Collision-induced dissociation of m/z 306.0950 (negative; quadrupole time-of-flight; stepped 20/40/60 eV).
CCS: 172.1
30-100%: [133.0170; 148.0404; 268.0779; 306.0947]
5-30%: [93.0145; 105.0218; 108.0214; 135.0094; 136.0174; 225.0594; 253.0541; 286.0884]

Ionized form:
[M-H]-
Which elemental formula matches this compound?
C16H15F2NO3
Structure, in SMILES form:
c1(C(C)NC(=O)c2ccc(OC)cc2O)ccc(F)cc1F
